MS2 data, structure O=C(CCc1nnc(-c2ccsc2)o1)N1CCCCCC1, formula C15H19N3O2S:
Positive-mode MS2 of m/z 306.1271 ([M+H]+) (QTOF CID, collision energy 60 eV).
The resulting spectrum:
strong (>30%): 110.0064 110.9905 136.0221
medium (5-30%): 82.9952 98.0970 100.0398 100.1125 109.0113 126.0917 137.0197 151.0329 153.0126 154.1231 182.1180
weak (<5%): 83.0857 124.0220 125.0174 138.0183 165.0128
